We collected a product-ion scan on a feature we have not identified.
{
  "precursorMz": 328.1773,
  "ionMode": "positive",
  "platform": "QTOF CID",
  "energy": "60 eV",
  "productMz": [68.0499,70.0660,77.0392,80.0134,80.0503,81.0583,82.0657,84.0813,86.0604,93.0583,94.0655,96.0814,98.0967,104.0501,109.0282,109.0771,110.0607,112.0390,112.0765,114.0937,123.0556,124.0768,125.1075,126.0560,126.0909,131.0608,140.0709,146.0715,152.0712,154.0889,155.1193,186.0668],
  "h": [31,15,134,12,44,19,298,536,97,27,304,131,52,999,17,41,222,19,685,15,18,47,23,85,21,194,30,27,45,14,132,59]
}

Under [M+H]+, neutral M equals 328.1773 - 1.0073 = 327.1700 Da.
Neutral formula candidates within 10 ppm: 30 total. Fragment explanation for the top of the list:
C17H21N5O2 +1.5 ppm, 100%
C14H22FN5O3 -2.0 ppm, 98%
C15H26N3O3P -3.5 ppm, 98%
C16H26ClN3O2 -4.1 ppm, 93%
C14H25N5O2S -8.8 ppm, 98%
Result: C17H21N5O2 (+1.5 ppm, RDBE 10). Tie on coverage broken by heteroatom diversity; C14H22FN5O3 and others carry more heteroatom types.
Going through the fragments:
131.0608 C8H7N2+, loss of C9H15N3O2
112.0765 C6H10NO+, loss of C11H12N4O
110.0607 C6H8NO+, loss of C11H14N4O
104.0501 C7H6N+, loss of C10H16N4O2
94.0655 C6H8N+, loss of C11H14N4O2
84.0813 C5H10N+, loss of C12H12N4O2; tetrahydropyridinium (piperidine type)
82.0657 C5H8N+, loss of C12H14N4O2
Bond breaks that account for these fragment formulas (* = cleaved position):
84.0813 *C1CCCN(*)C1
82.0657 *C1CCCN(*)C1
Spectrum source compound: CNC(=O)C1CCCN(C(=O)Cn2cnc(-c3ccccc3)n2)C1, C17H21N5O2.
